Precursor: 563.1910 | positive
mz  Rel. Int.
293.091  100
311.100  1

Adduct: [2M+Na]+
Formula: C15H14N2O3
Fragments: 293.091 C15H14N2NaO3+
Rdbe: 10
Instrument: Bruker timsTOF Pro 2
Collision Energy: stepped 20/40/60 eV
Ccs: 237.6
